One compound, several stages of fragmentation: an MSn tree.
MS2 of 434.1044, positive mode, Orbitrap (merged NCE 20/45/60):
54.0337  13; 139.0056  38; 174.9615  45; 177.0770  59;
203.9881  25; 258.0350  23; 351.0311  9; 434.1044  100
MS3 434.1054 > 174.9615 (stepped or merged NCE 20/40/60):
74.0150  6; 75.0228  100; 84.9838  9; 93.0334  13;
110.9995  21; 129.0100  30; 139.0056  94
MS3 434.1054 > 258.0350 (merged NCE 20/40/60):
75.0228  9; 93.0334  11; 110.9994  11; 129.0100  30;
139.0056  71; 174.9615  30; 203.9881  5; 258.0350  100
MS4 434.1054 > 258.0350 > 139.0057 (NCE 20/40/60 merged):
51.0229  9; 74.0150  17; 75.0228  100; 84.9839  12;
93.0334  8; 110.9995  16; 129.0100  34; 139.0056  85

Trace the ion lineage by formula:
C19H21ClN5O3S+ -(C13H17N5O)-> C6H4ClO2S+
C19H21ClN5O3S+ -(C8H8N4O)-> C11H13ClNO2S+
Adduct: [M+H]+
Formula: C19H20ClN5O3S
Smiles: O=S(=O)(c1ccccc1Cl)N1CCC(COc2ccc3nnc(C4CC4)n3n2)C1
